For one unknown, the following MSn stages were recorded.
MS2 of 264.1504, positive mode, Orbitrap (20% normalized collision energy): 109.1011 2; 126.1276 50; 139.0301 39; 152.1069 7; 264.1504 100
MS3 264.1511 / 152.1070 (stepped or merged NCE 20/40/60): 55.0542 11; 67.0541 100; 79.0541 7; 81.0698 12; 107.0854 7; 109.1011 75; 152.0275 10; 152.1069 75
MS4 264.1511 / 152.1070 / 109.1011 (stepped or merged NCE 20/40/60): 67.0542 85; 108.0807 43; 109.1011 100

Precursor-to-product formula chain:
C14H19FN3O+, minus C5H5FN2 gives C9H14NO+, minus CHNO gives C8H13+
How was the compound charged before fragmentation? [M+H]+. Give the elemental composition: C14H18FN3O. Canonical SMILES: O=C(Nc1ccc(F)nc1)N1CC2CCCC(C2)C1.
